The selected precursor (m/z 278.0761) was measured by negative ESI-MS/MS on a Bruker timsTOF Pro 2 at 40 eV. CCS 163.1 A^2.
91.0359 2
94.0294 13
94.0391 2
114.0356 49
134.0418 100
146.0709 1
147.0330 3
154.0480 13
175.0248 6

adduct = [M-H]-
formula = C10H12F3N3O3
fragments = 134.0418 C5H6F2NO-; 114.0356 C5H5FNO-; 94.0294 C5H4NO-
rdbe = 5
groups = carboxylic acid, amide, pyrazole, trifluoromethyl
smiles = C(=O)(CC(C)C(F)(F)F)Nc1ccn(CC(=O)O)n1
